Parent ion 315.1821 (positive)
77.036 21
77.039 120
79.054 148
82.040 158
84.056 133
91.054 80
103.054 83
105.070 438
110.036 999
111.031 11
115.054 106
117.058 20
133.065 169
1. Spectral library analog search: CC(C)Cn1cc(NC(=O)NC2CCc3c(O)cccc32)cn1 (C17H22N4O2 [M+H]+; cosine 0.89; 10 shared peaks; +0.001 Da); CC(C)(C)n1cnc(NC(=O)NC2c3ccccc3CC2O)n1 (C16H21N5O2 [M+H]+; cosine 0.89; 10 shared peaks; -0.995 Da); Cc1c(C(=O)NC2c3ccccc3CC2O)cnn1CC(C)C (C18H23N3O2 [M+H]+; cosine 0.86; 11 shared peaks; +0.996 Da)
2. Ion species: [M+H]+
3. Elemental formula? C17H22N4O2
4. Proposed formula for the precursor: C17H23N4O2+
5. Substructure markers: 91.054 = benzyl/tropylium, 77.039 = phenyl
6. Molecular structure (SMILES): CC(C)(C)n1nccc1NC(=O)NC1c2ccccc2CC1O
7. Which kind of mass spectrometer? Bruker timsTOF Pro 2
8. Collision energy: 60 eV
9. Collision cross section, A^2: 171.1
